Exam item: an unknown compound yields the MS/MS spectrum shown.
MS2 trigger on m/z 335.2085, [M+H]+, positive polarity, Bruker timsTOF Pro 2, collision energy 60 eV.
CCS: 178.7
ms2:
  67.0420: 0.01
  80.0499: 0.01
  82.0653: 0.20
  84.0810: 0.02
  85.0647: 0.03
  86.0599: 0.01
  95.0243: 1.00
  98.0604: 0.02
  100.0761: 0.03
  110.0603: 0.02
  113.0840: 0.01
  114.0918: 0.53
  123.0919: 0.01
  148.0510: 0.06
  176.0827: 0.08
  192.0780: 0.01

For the [M+H]+ case the neutral comes to 335.2085 - 1.0073 = 334.2012 Da.
Candidates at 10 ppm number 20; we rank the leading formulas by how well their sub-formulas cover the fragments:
C17H26N4O3 +2.2 ppm, 100%
C11H27N8O2P +5.3 ppm, 97%
C10H23FN10O2 +6.8 ppm, 97%
C15H23FN8 -5.2 ppm, 96%
The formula C17H26N4O3 best accounts for the observed fragments, at +2.2 ppm and RDBE 7.
Reading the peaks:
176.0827 C9H10N3O+, loss of C8H17NO2
148.0510 C7H6N3O+, loss of C10H21NO2
114.0918 C6H12NO+, loss of C11H15N3O2
95.0243 C4H3N2O+, loss of C13H24N2O2
82.0653 C5H8N+, loss of C12H19N3O3
Record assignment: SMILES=c1cc(C(=O)N2CCCC2(COC)C(=O)NC)n(C2CCCC2)n1; formula=C17H26N4O3
